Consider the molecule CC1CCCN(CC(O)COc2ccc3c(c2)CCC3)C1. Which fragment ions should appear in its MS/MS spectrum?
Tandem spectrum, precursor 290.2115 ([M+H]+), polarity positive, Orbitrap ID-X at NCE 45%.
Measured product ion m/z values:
BEGIN PEAKS
> 98.0964 , 17 (C6H12N+)
> 112.1121 , 100 (C7H14N+)
> 138.1278 , 35 (C9H16N+)
> 145.1012 , 7 (C11H13+)
> 147.0805 , 8 (C10H11O+)
> 156.1383 , 29 (C9H18NO+)
> 173.0963 , 12 (C12H13O+)
> 290.2116 , 17 (C18H28NO2+)
END PEAKS
